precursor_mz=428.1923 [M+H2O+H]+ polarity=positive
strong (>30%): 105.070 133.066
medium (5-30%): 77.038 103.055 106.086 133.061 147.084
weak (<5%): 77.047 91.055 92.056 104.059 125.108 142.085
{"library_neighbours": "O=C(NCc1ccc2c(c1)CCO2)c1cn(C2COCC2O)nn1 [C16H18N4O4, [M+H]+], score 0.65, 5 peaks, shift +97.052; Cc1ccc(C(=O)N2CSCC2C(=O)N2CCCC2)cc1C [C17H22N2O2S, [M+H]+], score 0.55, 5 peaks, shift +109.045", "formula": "C21H23N5O4", "precursor_ion": "C21H26N5O5+", "fragments": "133.066 C9H9O+, 105.070 C8H9+, 77.038 C6H5+", "groups": "amide; benzene ring; piperidine; pyrimidine", "smiles": "Cc1cc(C)cc(C(=O)N2CCCC(c3nc(-c4cn(C)c(=O)[nH]c4=O)no3)C2)c1", "instrument": "Bruker timsTOF Pro 2", "collision_energy": "60 eV", "ccs": "201.5"}
